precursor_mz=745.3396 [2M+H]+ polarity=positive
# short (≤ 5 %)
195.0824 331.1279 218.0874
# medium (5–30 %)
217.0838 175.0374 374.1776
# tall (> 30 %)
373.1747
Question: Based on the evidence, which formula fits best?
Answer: C18H23F3N2O3
Question: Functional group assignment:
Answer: amide; lactam; benzene ring; trifluoromethyl
Question: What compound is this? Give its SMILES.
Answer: CC(C)Oc1ccc(CNC(=O)CC2CCCC(=O)N2)c(C(F)(F)F)c1
Question: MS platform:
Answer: Bruker timsTOF Pro 2
Question: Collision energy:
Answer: 40 eV
Question: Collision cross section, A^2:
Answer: 264.2
